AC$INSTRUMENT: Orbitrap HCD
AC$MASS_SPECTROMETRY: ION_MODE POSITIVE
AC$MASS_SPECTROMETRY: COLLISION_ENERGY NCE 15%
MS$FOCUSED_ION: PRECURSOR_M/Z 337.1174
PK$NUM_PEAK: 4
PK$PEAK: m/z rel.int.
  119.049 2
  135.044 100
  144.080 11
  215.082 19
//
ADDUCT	[M+H]+
NEUTRAL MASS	336.1110
FORMULA	C19H16N2O4
FRAGMENTS	215.082 C12H11N2O2+; 144.080 C10H10N+; 135.044 C8H7O2+
DIAGNOSTIC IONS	135.044 = methylenedioxybenzyl or methoxybenzoyl
SMILES	Cc1ccc(-c2cc(C(=O)NCc3ccc4c(c3)OCO4)no2)cc1
